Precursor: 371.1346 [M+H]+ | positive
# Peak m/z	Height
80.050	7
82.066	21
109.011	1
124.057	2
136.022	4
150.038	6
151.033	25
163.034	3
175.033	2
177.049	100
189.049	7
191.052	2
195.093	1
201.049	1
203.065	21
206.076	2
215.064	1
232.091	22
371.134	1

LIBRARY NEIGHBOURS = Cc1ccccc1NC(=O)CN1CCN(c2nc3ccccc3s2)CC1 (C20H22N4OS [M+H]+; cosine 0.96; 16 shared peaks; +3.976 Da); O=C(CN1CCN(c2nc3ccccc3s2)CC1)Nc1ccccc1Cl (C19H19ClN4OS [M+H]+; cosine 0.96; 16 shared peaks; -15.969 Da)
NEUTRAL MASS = 370.1264
FORMULA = C19H19FN4OS
RDBE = 12
GROUPS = amide; tertiary amine; benzene ring; piperazine; thiazole; aryl fluoride
SMILES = c12ccccc1sc(N1CCN(CC(=O)Nc3ccc(F)cc3)CC1)n2
NAME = 2-[4-(1,3-benzothiazol-2-yl)piperazin-1-yl]-N-(4-fluorophenyl)acetamide
INSTRUMENT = Bruker timsTOF Pro 2
COLLISION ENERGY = 40 eV
CCS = 191.1
